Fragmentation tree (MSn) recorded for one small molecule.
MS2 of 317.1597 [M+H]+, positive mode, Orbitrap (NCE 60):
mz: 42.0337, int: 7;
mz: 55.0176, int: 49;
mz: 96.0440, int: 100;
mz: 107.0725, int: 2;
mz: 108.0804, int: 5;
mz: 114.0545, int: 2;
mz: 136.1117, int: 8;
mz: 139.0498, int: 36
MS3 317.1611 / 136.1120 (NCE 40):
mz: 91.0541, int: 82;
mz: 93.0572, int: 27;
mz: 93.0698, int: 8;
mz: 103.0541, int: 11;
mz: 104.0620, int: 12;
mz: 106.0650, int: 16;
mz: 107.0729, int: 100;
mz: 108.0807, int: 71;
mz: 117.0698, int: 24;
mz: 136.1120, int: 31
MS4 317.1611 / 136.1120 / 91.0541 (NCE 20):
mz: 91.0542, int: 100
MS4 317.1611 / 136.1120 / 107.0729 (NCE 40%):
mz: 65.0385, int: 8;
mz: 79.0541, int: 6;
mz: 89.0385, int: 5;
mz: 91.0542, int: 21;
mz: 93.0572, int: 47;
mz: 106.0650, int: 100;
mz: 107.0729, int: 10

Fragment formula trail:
C16H21N4O3+, minus C7H7N3O3 gives C9H14N+, minus C2H7N gives C7H7+
C16H21N4O3+, minus C7H7N3O3 gives C9H14N+, minus C2H5 gives C7H9N+
Formula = C16H20N4O3
Smiles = CCc1ccc(NC(=O)NCc2cn(C)c(=O)[nH]c2=O)cc1C
